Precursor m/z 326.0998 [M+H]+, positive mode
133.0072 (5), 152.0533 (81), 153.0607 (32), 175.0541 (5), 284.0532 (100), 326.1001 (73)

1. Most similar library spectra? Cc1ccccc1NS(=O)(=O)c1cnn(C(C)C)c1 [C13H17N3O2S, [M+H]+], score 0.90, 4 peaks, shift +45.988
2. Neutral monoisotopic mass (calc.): 325.0919
3. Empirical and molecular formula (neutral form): C14H19N3O2S2
4. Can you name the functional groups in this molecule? aniline nitrogen; sulfonamide; thioether; benzene ring; pyrazole
5. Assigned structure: CSc1ccc(N(C)S(=O)(=O)c2cnn(C(C)C)c2)cc1
6. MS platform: Bruker timsTOF Pro 2
7. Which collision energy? 20 eV
8. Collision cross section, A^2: 176.5
